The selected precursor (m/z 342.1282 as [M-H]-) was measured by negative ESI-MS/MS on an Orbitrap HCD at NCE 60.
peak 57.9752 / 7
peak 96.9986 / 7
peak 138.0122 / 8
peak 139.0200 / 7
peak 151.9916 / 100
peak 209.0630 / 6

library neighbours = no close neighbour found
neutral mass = 343.1354
formula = C18H21N3O2S
rdbe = 10
groups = amide; ketone; thioether; benzene ring
smiles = Cc1ccc(C(=O)CSc2ccc(NC(=O)C(C)C)nn2)c(C)c1
